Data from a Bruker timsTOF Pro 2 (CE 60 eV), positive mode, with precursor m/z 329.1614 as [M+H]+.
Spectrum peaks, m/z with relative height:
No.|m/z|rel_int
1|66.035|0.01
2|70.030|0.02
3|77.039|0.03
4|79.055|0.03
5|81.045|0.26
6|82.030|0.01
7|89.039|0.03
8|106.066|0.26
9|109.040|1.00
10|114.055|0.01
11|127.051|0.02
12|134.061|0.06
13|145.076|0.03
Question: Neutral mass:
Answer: 328.1535
Question: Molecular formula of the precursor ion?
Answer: C17H21N4O3+
Question: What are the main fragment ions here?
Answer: 134.061 C8H8NO+, 109.040 C5H5N2O+, 106.066 C7H8N+, 81.045 C4H5N2+, 77.039 C6H5+
Question: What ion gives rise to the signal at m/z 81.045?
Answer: C4H5N2+
Question: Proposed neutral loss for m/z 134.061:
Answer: C9H13N3O2
Question: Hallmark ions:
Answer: 77.039 = phenyl
Question: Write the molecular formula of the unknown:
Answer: C17H20N4O3
Question: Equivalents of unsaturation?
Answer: 10
Question: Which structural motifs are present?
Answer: amide; benzene ring; morpholine; imidazole
Question: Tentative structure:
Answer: c1[nH]c(C)nc1C(=O)Nc1ccc(C)c(C(=O)N2CCOCC2)c1
